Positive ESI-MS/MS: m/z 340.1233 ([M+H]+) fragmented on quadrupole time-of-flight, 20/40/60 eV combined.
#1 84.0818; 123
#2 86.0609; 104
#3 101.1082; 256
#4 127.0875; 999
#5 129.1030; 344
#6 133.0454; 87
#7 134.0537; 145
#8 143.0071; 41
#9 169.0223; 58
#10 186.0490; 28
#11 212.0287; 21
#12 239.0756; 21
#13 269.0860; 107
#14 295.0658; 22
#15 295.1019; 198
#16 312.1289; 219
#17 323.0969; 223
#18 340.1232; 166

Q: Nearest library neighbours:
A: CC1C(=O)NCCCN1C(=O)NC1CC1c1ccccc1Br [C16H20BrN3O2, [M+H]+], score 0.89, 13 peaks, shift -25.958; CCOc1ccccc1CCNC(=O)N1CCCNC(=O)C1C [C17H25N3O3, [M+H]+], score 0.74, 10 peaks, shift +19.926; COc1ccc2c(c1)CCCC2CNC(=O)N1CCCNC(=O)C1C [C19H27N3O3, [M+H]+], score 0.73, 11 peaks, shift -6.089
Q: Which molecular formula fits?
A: C16H19ClFN3O2
Q: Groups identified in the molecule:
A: lactam; urea; benzene ring; aryl fluoride; aryl chloride
Q: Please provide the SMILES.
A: CC1C(=O)NCCCN1C(=O)NC1CC1c1c(F)cccc1Cl
